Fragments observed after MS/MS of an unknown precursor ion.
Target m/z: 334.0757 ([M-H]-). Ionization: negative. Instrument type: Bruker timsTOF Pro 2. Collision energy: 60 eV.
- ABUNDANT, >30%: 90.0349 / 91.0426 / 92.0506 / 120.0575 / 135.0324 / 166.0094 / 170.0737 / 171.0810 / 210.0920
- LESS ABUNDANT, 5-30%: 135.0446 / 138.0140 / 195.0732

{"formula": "C16H17NO5S", "smiles": "COc1cc(C)c(S(=O)(=O)Nc2ccc(C(=O)O)cc2)c(C)c1", "name": "4-(4-methoxy-2,6-dimethylbenzenesulfonamido)benzoic acid"}
